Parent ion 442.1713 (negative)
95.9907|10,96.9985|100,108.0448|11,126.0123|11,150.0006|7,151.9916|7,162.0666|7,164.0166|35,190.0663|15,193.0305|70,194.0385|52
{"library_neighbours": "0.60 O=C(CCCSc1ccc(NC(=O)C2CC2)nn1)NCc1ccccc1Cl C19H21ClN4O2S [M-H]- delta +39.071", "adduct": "[M-H]-", "candidate_formulas": "C22H26FN5O2S (-1.2 ppm), C23H27FN3O3P (+2.6 ppm), C10H29F3N9O3PS (-4.1 ppm); 84 CHNOPSFCl formulas within 5 ppm", "formula": "C22H26FN5O2S", "smiles": "O=C(Nc1ccc(SCCCC(=O)N2CCN(c3ccccc3F)CC2)nn1)C1CC1", "instrument": "Orbitrap ID-X", "collision_energy": "60% (normalized)"}
